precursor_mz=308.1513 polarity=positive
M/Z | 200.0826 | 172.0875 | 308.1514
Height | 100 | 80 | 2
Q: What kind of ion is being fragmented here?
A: [M+H]+
Q: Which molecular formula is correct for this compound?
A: C17H17N5O
Q: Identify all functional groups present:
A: amide; nitrile; pyridine; pyrrolidine
Q: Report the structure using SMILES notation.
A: C1CCN(c2ncccc2C#N)C1C(=O)Nc1cccc(C)n1
Q: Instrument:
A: Bruker timsTOF Pro 2
Q: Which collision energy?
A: 20 eV
Q: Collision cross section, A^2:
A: 171.9
